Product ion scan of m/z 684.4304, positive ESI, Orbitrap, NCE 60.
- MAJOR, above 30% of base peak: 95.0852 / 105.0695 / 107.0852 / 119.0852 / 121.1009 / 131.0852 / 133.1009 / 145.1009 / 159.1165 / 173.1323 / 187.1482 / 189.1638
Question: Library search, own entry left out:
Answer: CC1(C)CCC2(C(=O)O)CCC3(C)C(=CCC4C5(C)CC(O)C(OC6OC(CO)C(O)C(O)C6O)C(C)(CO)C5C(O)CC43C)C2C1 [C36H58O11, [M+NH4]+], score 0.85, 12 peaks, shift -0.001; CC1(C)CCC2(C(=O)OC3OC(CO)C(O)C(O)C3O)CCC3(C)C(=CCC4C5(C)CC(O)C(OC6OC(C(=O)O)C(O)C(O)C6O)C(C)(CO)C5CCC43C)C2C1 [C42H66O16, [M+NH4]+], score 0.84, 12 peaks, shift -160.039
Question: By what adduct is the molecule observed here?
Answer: [M+NH4]+
Question: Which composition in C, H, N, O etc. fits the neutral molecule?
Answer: C36H58O11
Question: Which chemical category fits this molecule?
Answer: Prenol lipids / Terpene glycosides
Question: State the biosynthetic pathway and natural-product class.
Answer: Terpenoids > Triterpenoids
Question: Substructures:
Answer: ester, alcohol, glycoside
Question: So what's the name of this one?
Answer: chebuloside II
Question: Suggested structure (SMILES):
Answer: CC1(C)CCC2(C(=O)OC3OC(CO)C(O)C(O)C3O)CCC3(C)C(=CCC4C5(C)CC(O)C(O)C(C)(CO)C5C(O)CC43C)C2C1
Question: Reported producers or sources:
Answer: Siphoneugena densiflora, Combretum quadrangulare, Terminalia macroptera and 3 more
